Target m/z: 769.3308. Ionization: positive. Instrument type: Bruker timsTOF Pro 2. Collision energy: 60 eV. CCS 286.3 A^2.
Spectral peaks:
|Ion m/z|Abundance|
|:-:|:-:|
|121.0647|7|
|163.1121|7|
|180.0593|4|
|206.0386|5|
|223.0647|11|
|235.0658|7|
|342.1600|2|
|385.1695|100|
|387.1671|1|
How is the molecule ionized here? [2M+H]+
From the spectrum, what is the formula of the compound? C20H24N4O2S
Write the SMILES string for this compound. CCCOc1ccc(CNC(=O)c2sc(-c3cnn(C)c3)nc2C)c(C)c1
